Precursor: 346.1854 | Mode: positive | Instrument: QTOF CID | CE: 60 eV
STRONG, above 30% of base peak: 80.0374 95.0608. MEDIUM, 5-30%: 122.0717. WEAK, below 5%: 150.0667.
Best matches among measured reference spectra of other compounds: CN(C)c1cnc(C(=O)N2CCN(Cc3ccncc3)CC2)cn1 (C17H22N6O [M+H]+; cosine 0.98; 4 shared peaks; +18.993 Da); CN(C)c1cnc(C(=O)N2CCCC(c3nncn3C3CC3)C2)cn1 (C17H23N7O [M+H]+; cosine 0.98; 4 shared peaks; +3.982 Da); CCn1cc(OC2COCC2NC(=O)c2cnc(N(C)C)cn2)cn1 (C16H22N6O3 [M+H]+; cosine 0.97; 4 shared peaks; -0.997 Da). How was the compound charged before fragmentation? [M+H]+. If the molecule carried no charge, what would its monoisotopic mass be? 345.1776. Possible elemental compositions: C15H22F3N5O (+1.4 ppm), C11H29FN5O2PS (+5.1 ppm), C11H29Cl2N7O (-8.5 ppm), C14H24FN5O4 (-9.0 ppm); 39 CHNOPSFCl formulas within 10 ppm. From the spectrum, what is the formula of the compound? C15H22F3N5O. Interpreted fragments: 150.0667 C7H8N3O+; 122.0717 C6H8N3+; 80.0374 C4H4N2+. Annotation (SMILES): CC1CN(CC(F)(F)F)CCN(C(=O)c2cnc(N(C)C)cn2)C1.
